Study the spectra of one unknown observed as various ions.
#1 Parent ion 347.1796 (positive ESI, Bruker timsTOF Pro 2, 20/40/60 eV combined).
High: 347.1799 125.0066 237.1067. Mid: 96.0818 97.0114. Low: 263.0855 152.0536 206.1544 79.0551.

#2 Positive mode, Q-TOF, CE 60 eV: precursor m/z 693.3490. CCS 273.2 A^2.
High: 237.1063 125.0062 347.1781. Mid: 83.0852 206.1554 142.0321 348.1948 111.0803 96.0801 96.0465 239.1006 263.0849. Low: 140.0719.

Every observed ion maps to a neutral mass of 346.1723 from 347.1796 as [M+H]+, 346.1709 from 693.3490 as [2M+H]+.
formula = C19H26N2O2S
fragments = from the [2M+H]+ precursor, 237.1063 C12H17N2OS+, 206.1554 C13H20NO+, 142.0321 C6H8NOS+, 125.0062 C6H5OS+, 83.0852 C6H11+
smiles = Cc1cc(C(=O)NC2CC3CN(C(=O)CC4CC4(C)C)CC32)cs1
